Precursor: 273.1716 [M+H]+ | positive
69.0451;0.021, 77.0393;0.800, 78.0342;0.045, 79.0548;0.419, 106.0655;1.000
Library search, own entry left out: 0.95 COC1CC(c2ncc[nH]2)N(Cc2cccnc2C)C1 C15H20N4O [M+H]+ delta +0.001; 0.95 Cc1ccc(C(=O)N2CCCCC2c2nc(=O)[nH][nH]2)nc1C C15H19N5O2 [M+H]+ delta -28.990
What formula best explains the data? C15H20N4O
double_bond_equivalents: 8
Give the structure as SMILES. O(C)C1CC(c2ncc[nH]2)N(Cc2cncc(C)c2)C1
MS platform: Bruker timsTOF Pro 2
Which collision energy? 60 eV
Collision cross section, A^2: 230.2
